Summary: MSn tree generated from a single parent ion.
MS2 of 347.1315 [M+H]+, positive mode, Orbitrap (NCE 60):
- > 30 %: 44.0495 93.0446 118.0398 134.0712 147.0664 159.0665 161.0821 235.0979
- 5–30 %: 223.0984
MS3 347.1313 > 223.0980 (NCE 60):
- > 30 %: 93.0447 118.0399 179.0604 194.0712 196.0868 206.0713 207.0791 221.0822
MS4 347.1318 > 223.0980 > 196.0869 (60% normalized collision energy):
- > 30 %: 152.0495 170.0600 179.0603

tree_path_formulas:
C17H17F2N4O2+ -(C4H6F2O2)-> C13H11N4+ -(CHN)-> C12H10N3+
Question: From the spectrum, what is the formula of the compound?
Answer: C17H16F2N4O2
Question: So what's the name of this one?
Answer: 2-[3-(difluoromethoxy)phenyl]-4-{7H-pyrrolo[2,3-d]pyrimidin-4-yl}morpholine
Question: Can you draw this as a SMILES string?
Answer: n1cnc2[nH]ccc2c1N1CCOC(c2cccc(OC(F)F)c2)C1
